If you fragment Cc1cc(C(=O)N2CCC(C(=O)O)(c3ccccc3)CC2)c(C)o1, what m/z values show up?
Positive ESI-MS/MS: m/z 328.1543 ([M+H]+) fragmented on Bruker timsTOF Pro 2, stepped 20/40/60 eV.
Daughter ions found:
TALL	123.045
MEDIUM	160.113,282.149,328.155
SHORT	81.034
